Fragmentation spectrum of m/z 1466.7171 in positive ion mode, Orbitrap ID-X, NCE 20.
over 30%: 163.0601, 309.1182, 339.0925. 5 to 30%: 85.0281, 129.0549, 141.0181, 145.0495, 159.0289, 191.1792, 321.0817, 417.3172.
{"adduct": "[M+NH4]+", "neutral_mass": "1448.6824", "formula": "C69H108O32", "precursor_ion": "C69H112NO32+", "fragments": "309.1182 C12H21O9+; 163.0601 C6H11O5+; 145.0495 C6H9O4+; 129.0549 C6H9O3+; 85.0281 C4H5O2+", "class": "Terpene glycosides", "np_class": "Terpenoids; Triterpenoids", "smiles": "CC=C(C)C(=O)OC1C(OC(=O)C(C)=CC)C23C(O)CC4(C)C5(C)CCC6C(C)(C)C(OC7OC(C(=O)O)C(O)C(OC8OC(CO)C(O)C(O)C8OC8OC(C)C(O)C(O)C8OC8OCC(O)C(O)C8O)C7OC7OC(CO)C(O)C(O)C7O)CCC6(C)C5CCC4(OC2O)C3CC1(C)C", "reported_from": "Maesa japonica"}
